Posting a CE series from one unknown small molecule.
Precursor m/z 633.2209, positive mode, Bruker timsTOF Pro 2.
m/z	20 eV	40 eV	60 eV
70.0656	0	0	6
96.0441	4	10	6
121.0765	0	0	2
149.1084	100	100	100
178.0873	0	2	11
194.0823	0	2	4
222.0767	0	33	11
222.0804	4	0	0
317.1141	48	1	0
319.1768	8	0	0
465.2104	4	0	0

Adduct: [2M+H]+
Fragments: 317.1141 C16H17N2O5+; 222.0767 C11H12NO4+; 178.0873 C10H12NO2+; 96.0441 C5H6NO+
Formula: C16H16N2O5
Smiles: O=C(O)C1CCCN1C(=O)c1ccc(Cn2ccccc2=O)o1
Name: 1-{5-[(2-oxo-1,2-dihydropyridin-1-yl)methyl]furan-2-carbonyl}pyrrolidine-2-carboxylic acid
